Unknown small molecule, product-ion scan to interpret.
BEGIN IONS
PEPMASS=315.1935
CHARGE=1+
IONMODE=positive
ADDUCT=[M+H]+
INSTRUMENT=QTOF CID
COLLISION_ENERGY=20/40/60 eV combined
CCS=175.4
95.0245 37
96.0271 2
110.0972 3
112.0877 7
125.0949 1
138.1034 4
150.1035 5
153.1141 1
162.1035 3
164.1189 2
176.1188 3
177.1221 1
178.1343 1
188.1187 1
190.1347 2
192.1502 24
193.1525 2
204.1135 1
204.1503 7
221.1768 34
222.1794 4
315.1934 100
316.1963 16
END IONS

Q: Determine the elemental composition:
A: C16H22N6O
Q: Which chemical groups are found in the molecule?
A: amide, pyrrolidine, pyrazole
Q: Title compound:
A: 5-[(3R,4R)-4-cyclopropyl-1-(1H-pyrazole-3-carbonyl)pyrrolidin-3-yl]-3-(propan-2-yl)-1H-1,2,4-triazole
Q: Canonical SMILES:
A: CC(C)c1n[nH]c(C2CN(C(=O)c3cc[nH]n3)CC2C2CC2)n1
